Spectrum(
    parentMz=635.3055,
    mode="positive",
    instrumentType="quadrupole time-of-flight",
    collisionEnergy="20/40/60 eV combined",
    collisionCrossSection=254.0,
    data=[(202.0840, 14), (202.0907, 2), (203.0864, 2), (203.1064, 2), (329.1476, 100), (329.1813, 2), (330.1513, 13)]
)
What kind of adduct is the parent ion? [2M+Na]+. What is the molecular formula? C16H22N2O4. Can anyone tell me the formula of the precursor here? C32H44N4NaO8+. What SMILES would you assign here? CC(C)(C)c1ccc(C(=O)N2CCOCC2CC(=O)O)nc1. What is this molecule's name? 2-[4-(5-tert-butylpyridine-2-carbonyl)morpholin-3-yl]acetic acid.
